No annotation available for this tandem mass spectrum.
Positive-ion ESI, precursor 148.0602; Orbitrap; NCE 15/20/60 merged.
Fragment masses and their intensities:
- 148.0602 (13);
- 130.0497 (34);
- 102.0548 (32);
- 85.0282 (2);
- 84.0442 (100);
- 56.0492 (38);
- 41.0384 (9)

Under [M+H]+, neutral M equals 148.0602 - 1.0073 = 147.0529 Da.
Nothing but C5H9NO4 fits inside 5 ppm (-1.6 ppm off, RDBE 2).
Fragment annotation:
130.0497 C5H8NO3+, loss of water (H2O)
102.0548 C4H8NO2+, loss of formic acid (or H2O + CO) (CH2O2)
84.0442 C4H6NO+, loss of CH4O3
56.0492 C3H6N+, loss of C2H4O4
41.0384 C3H5+, loss of C2H5NO4
Substructures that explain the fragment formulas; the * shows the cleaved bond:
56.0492 *CCC(*)N
The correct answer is D-glutamic acid, C5H9NO4, SMILES NC(CCC(=O)O)C(=O)O.
WARNING: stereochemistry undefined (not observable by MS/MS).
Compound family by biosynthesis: Amino acids and Peptides; Small peptides
What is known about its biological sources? Caenorhabditis elegans, Pisum sativum, Escherichia coli, Vicia faba and 21 more
